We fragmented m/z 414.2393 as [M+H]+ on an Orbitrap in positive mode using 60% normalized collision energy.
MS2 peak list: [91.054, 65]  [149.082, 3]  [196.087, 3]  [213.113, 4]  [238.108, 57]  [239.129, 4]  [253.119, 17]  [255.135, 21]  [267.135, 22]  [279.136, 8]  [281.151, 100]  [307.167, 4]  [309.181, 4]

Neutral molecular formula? C24H27N7. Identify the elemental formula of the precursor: C24H28N7+. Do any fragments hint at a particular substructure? 91.054 = benzyl/tropylium. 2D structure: c1(C)ccc(Nc2nc(N3CCN(Cc4ccccc4)CC3)nc3c2cnn3C)cc1.
